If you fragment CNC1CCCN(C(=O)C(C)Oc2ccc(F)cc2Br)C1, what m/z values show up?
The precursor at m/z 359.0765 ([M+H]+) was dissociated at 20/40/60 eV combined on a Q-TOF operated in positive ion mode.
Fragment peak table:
359.0765; 100 (C15H21BrFN2O2+) | 328.0345; 49 (C14H16BrFNO2+) | 300.0395; 7 (C13H16BrFNO+) |
216.9664; 38 (C8H7BrFO+) | 170.1422; 12 (C9H18N2O+) | 139.1000; 15 (C8H13NO+) |
138.0488; 36 (C8H7FO+) | 110.0529; 7 (C7H7F+) | 109.0456; 11 (C7H6F+) |
96.0811; 5 (C6H10N+) | 84.0812; 37 (C5H10N+) | 83.0736; 12 (C5H9N+)
CCS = 168.9
